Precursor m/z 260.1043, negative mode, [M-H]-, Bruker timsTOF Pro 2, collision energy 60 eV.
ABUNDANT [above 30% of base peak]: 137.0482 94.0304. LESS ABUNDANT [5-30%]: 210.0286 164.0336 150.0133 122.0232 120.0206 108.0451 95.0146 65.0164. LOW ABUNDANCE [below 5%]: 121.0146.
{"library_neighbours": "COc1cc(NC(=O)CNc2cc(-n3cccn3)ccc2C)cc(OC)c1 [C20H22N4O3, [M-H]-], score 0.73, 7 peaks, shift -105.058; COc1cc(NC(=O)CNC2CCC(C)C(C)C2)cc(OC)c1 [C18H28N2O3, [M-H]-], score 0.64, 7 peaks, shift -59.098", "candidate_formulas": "C13H15N3O3 (+0.9 ppm), C11H17F2N3S (+1.7 ppm), C8H18F3N3OS (-2.6 ppm), C13H18ClF2N (+7.6 ppm), C7H17F2N3O5 (-7.9 ppm); 15 CHNOPSFCl formulas within 10 ppm", "formula": "C13H15N3O3", "smiles": "COc1cc(NC(=O)c2cnn(C)c2)cc(OC)c1"}
